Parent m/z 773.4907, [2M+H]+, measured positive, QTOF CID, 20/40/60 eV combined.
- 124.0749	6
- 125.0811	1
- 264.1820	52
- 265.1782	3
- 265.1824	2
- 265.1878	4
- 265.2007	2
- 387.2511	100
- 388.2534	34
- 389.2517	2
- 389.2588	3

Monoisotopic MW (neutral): 386.2430
Formula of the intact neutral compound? C20H30N6O2
What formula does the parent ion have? C40H61N12O4+
What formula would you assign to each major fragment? 387.2511 C20H31N6O2+; 264.1820 C13H22N5O+; 124.0749 C7H10NO+
Substructures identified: amide, secondary amine, pyrrolidine, pyrimidine
Write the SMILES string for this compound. CCc1onc(C)c1CNC1CCN(c2nc(C(=O)N(C)C)nc(C)c2C)C1
